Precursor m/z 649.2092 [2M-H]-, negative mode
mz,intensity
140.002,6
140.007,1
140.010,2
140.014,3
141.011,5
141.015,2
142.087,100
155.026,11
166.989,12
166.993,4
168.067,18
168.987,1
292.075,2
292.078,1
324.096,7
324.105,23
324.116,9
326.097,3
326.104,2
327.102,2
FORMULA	C16H20ClNO4
FRAGMENTS	168.067 C8H10NO3-; 166.989 C8H4ClO2-; 155.026 C8H8ClO-; 142.087 C7H12NO2-; 141.011 C7H6ClO-
GROUPS	carboxylic acid; amide; methoxy; benzene ring; aryl chloride
NAME	4-[2-(5-chloro-2-methoxyphenyl)acetamido]cyclohexane-1-carboxylic acid
SMILES	COc1ccc(Cl)cc1CC(=O)NC1CCC(C(=O)O)CC1
INSTRUMENT	Bruker timsTOF Pro 2
COLLISION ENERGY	60 eV
CCS	250.2
